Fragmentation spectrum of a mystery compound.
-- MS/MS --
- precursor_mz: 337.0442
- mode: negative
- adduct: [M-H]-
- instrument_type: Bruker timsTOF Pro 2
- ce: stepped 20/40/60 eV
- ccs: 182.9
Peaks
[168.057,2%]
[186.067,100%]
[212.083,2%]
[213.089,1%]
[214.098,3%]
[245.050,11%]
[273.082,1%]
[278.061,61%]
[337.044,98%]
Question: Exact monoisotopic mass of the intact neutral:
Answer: 338.0507
Question: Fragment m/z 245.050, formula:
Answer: C11H9N4OS-
Question: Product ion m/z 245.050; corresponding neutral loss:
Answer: C2H4O2S
Question: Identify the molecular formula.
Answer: C13H14N4O3S2
Question: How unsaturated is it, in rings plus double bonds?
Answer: 9
Question: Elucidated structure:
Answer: Cc1cc(N2CCCS2(=O)=O)ccc1C(=O)Nc1nncs1
